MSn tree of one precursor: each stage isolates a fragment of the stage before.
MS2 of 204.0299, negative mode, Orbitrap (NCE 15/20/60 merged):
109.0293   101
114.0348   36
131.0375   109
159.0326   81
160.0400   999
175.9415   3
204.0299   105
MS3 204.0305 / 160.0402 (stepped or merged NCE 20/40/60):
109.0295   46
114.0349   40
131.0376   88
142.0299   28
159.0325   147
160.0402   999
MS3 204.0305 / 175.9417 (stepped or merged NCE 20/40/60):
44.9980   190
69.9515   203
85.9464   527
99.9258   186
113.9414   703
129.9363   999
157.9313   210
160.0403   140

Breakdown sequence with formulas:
C10H6NO4-, minus CO2 gives C9H6NO2-
1. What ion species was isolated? [M-H]-
2. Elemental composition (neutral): C10H7NO4
3. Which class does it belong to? Hydroxycinnamic acids and derivatives
4. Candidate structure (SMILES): N#CC(=Cc1ccc(O)c(O)c1)C(=O)O
5. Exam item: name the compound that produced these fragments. AG 30
